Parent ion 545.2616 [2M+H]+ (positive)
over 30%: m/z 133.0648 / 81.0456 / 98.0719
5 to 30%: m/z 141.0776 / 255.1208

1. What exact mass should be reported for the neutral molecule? 272.1273
2. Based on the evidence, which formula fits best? C14H16N4O2
3. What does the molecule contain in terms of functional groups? alcohol, urea, benzene ring, pyrazole
4. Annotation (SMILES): O=C(NCc1cc[nH]n1)NC1c2ccccc2CC1O
5. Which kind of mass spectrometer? Bruker timsTOF Pro 2
6. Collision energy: 60 eV
7. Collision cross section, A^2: 220.3
